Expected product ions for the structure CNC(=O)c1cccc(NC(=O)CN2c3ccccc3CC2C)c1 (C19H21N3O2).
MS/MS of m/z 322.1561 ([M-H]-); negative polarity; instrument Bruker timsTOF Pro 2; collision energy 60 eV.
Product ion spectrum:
92.051/100 [C6H6N-]
149.071/34 [C8H9N2O-]
132.045/25 [C8H6NO-]
189.067/21 [C10H9N2O2-]
118.029/4 [C7H4NO-]
131.039/2
CCS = 185.8
